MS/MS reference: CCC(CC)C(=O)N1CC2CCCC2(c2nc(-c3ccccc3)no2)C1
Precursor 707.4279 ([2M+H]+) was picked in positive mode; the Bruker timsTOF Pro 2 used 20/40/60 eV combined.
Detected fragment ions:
MAJOR: 354.2178 / 256.1448. MODERATE: 110.0969. MINOR: 138.0929.
CCS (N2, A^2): 263.4
